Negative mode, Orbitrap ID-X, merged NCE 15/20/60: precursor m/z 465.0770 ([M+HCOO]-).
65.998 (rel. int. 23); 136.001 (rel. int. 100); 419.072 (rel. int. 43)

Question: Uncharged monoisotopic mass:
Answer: 420.0789
Question: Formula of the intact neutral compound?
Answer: C17H19F3N2O3S2
Question: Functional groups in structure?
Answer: sulfonamide, thiophene, trifluoromethyl
Question: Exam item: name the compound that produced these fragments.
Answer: N-[2-(CYCLOHEX-1-EN-1-YL)ETHYL]-2-METHYL-5-[5-(TRIFLUOROMETHYL)-1,2-OXAZOL-3-YL]THIOPHENE-3-SULFONAMIDE
Question: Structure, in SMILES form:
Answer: c1c(-c2cc(S(=O)(=O)NCCC3=CCCCC3)c(C)s2)noc1C(F)(F)F
